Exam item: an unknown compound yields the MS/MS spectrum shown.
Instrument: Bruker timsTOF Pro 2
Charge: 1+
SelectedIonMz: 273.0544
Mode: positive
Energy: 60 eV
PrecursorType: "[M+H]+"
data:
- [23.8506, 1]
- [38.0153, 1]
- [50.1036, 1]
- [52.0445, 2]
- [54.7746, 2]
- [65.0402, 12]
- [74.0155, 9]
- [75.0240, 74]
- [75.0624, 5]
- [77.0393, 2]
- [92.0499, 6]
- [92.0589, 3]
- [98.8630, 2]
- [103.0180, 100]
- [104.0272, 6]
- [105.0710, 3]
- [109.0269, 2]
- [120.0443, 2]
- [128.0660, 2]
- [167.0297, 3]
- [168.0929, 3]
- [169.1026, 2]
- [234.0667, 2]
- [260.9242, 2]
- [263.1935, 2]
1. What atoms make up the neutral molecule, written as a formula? C10H12N2O5S
2. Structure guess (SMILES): C(N)(=O)c1ccc(S(=O)(=O)NCCC(=O)O)cc1
